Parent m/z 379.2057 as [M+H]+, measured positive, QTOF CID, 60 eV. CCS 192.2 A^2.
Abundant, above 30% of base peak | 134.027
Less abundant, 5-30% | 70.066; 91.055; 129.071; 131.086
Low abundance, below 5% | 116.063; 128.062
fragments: 134.027 C4H8NO2S+; 131.086 C10H11+; 70.066 C4H8N+
formula: C20H30N2O3S
groups: amide, sulfonamide, benzene ring, pyrrolidine
smiles: CC(C)(C)c1ccc(C2CCCN2C(=O)CCN2CCCS2(=O)=O)cc1
